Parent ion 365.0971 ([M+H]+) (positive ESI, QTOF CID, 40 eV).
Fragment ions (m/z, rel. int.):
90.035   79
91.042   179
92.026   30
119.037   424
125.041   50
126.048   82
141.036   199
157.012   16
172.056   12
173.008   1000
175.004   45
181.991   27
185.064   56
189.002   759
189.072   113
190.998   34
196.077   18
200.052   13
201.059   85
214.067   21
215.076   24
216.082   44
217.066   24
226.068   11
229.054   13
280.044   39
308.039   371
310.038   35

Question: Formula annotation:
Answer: C17H17FN2O4S
Question: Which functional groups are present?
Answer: amide, methoxy, aniline nitrogen, sulfonamide, benzene ring, aryl fluoride
Question: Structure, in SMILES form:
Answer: COc1ccc(S(=O)(=O)Nc2cccc(C(=O)NC3CC3)c2)c(F)c1
Question: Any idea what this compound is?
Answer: N-cyclopropyl-3-(2-fluoro-4-methoxybenzenesulfonamido)benzamide
